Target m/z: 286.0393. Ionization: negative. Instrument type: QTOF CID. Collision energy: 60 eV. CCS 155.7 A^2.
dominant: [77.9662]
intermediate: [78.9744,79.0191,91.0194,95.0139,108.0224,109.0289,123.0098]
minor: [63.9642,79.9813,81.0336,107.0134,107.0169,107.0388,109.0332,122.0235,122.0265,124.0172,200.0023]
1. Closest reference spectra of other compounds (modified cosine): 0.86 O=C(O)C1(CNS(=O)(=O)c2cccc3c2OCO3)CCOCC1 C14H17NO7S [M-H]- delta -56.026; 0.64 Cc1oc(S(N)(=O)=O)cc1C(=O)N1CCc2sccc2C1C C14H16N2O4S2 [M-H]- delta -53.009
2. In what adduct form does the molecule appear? [M-H]-
3. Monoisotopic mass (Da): 287.0464
4. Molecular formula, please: C11H13NO6S
5. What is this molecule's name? 3-(1,3-dioxaindane-4-sulfonamido)butanoic acid
6. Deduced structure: CC(CC(=O)O)NS(=O)(=O)c1cccc2c1OCO2
